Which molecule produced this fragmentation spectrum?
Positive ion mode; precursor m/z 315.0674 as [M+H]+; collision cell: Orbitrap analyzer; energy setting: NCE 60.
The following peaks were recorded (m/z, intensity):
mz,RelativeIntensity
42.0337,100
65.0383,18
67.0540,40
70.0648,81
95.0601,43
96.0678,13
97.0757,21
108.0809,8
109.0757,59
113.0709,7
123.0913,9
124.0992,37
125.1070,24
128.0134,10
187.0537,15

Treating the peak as [M+H]+ leaves a neutral of 315.0674 - 1.0073 = 314.0601 Da.
formula_candidates=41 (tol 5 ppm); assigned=C12H15ClN4O2S; error=-1.0 ppm; rdbe=7
MS2 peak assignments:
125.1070 C7H13N2+, loss of C5H3ClN2O2S
124.0992 C7H12N2+, loss of C5H4ClN2O2S
109.0757 C6H9N2+, loss of C6H7ClN2O2S
97.0757 C5H9N2+, loss of C7H7ClN2O2S
95.0601 C5H7N2+, loss of C7H9ClN2O2S
Bond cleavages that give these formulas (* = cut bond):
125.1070 *c1c(C)nn(CC)c1C
124.0992 *c1c(C)nn(CC)c1C
97.0757 *c1c(C)nn(*)c1C
95.0601 *c1c(C)nn(*)c1C
We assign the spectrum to N-(3-chloropyridin-2-yl)-1-ethyl-3,5-dimethyl-1H-pyrazole-4-sulfonamide, formula C12H15ClN4O2S, SMILES CCn1nc(C)c(S(=O)(=O)Nc2ncccc2Cl)c1C.
